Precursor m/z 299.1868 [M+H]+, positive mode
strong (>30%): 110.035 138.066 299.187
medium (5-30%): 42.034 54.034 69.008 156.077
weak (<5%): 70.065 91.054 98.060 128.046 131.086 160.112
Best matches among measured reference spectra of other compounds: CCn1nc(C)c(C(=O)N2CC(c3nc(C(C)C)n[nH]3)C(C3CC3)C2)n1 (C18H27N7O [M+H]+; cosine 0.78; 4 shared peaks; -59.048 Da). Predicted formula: C17H22N4O. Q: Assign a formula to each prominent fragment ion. 138.066 C6H8N3O+; 110.035 C4H4N3O+; 54.034 C3H4N+; 42.034 C2H4N+. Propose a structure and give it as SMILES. c12ccccc1CCCCCN2C(=O)c1nn(CC)nc1C. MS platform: Orbitrap ID-X, MSn scans merged into one pseudo-MS2. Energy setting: NCE 20/30/40/60 merged.
